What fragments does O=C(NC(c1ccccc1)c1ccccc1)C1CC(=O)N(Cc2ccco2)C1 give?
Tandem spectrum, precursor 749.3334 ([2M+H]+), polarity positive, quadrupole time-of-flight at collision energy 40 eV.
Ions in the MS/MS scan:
mz,intensity,formula
81.034,21,C5H5O+
167.087,100,C13H11+
307.144,9,C19H19N2O2+
375.171,4,C23H23N2O3+
CCS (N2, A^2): 271.0
